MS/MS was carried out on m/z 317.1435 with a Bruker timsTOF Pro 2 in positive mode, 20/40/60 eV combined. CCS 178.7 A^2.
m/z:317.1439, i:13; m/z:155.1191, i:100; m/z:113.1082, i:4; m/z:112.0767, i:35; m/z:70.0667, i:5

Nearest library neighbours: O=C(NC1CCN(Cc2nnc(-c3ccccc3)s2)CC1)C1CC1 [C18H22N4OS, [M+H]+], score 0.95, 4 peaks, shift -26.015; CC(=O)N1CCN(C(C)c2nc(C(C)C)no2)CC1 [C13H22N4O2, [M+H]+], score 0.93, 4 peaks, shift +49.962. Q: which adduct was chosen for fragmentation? [M+H]+. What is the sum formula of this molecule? C16H20N4OS. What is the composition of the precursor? C16H21N4OS+. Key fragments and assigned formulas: 155.1191 C8H15N2O+; 113.1082 C6H13N2+; 112.0767 C6H10NO+; 70.0667 C4H8N+. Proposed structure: CC(=O)NC1CCN(Cc2nnc(-c3ccccc3)s2)CC1.
